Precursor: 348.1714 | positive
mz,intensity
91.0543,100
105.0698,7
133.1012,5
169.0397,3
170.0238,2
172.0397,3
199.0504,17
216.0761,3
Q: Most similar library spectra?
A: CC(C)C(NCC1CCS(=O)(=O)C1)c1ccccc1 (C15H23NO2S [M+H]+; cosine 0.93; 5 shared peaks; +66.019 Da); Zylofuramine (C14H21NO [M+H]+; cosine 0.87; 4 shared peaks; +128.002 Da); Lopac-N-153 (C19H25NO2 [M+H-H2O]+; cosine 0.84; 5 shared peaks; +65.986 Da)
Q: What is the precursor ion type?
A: [M+H]+
Q: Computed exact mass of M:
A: 347.1634
Q: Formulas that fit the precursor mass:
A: C21H21N3O2 (+2.2 ppm), C14H26FN5S2 (+7.9 ppm), C14H26N3O5P (+9.0 ppm); 52 CHNOPSFCl formulas within 10 ppm
Q: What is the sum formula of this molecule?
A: C21H21N3O2
Q: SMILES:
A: CC(C)C(NCc1nc2c(oc3ccccc32)c(=O)[nH]1)c1ccccc1
Q: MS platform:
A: Bruker timsTOF Pro 2
Q: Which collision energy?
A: 40 eV
Q: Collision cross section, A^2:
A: 186.2
